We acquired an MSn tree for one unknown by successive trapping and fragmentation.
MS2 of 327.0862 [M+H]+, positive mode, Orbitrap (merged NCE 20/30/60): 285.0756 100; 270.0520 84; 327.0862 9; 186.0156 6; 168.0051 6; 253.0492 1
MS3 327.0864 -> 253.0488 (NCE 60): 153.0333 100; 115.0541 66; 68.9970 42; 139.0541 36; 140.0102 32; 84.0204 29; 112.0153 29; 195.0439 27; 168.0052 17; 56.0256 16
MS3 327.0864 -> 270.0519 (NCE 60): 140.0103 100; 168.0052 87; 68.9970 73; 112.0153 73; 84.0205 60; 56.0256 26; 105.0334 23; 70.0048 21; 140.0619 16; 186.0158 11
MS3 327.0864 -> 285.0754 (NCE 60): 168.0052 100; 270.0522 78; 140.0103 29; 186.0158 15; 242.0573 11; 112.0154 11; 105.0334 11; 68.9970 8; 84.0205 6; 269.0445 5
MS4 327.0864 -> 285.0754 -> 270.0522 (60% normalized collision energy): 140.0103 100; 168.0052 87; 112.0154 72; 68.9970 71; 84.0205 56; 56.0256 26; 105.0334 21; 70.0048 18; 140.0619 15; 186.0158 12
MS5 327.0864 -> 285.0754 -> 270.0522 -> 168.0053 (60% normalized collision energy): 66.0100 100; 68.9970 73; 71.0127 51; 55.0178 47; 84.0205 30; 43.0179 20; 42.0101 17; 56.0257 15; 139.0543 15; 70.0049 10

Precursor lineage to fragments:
C18H15O6+ -(C3H6O2)-> C15H9O4+
C18H15O6+ -(C3H5O)-> C15H10O5+
C18H15O6+ -(C2H2O)-> C16H13O5+ -(CH3)-> C15H10O5+
Molecular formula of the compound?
C18H14O6
Elucidated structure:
COc1c(OC(C)=O)cc(O)c2c(=O)cc(-c3ccccc3)oc12
Q: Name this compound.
5-Hydroxy-7-acetoxy-8-methoxyflavone
